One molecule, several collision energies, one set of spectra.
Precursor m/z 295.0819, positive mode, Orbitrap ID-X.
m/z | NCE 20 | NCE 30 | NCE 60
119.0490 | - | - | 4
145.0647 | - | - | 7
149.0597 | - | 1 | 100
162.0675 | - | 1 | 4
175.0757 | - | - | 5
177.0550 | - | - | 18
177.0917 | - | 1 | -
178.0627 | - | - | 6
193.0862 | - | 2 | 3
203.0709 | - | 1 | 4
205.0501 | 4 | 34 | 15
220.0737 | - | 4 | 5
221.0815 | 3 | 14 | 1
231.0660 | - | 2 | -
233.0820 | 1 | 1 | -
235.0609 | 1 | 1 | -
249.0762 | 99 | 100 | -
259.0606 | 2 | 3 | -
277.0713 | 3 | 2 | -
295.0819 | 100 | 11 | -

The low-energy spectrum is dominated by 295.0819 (C14H15O7+), the high-energy spectrum by 149.0597 (C9H9O2+).
Question: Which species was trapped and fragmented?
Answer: [M+H]+
Question: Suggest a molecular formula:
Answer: C14H14O7
Question: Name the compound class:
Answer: Phenylpropanoids and polyketides > Isocoumarins and derivatives
Question: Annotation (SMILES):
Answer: COc1cc(OC)c2c(=O)oc(CC(O)C(=O)O)cc2c1
Question: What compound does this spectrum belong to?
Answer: 3-(6,8-Dimethoxy-1-oxoisochromen-3-yl)-2-hydroxypropanoic acid
